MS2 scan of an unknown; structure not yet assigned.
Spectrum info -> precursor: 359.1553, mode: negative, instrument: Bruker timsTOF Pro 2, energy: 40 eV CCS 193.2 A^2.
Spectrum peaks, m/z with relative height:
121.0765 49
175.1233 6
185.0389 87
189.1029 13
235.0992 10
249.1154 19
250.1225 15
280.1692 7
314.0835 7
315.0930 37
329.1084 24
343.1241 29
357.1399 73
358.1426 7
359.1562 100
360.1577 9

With [M-H]- as the ion type, we get M = 359.1553 + 1.0073 = 360.1626.
Elemental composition C18H24N4O2S (+1.6 ppm, RDBE 9), picked from 75 formulas within 10 ppm.
Reading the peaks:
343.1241 C17H19N4O2S-, loss of CH4
329.1084 C16H17N4O2S-, loss of C2H6
315.0930 C15H15N4O2S-, loss of C3H8
185.0389 C7H9N2O2S-, loss of C11H14N2
121.0765 C7H9N2-, loss of C11H14N2O2S
Observed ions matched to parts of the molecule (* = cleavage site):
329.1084 *CN1Cc2cccc(NS(=O)(=O)c3ccc(N(C)C)nc3)c2C1
315.0930 *N1Cc2cccc(NS(=O)(=O)c3ccc(N(C)C)nc3)c2C1
185.0389 *S(=O)(=O)c1ccc(N(C)C)nc1
121.0765 *c1ccc(N(C)C)nc1
All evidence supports C18H24N4O2S with the connectivity CCCN1Cc2cccc(NS(=O)(=O)c3ccc(N(C)C)nc3)c2C1.
